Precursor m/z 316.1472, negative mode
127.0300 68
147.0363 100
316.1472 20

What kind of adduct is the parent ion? [M-H]-
Monoisotopic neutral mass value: 317.1540
Possible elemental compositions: C17H20FN3O2 (+1.6 ppm), C16H25ClFNO2 (-4.1 ppm), C12H21ClFN7 (+4.3 ppm), C20H19N3O (+5.2 ppm), C12H18F3N7 (-9.8 ppm); 29 CHNOPSFCl formulas within 10 ppm
What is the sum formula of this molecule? C17H20FN3O2
Main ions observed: 147.0363 C8H4FN2-; 127.0300 C8H3N2-
Any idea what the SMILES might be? CC1(C)CC(NC(=O)c2cc3nccnc3cc2F)C(C)(C)O1
Which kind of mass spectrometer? Bruker timsTOF Pro 2
Energy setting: stepped 20/40/60 eV
Collision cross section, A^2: 178.5
